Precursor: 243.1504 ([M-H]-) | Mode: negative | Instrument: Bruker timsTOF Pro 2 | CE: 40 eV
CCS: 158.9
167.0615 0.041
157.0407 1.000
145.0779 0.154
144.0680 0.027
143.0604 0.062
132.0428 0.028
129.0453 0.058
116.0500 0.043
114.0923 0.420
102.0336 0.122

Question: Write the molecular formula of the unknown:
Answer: C15H20N2O
Question: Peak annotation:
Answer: 167.0615 C11H7N2-, 157.0407 C9H5N2O-, 145.0779 C9H9N2-, 143.0604 C9H7N2-, 129.0453 C8H5N2-, 116.0500 C8H6N-, 114.0923 C6H12NO-
Question: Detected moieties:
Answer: amide; benzene ring; indole
Question: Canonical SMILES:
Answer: Cc1[nH]c2ccccc2c1NC(=O)CCC(C)C
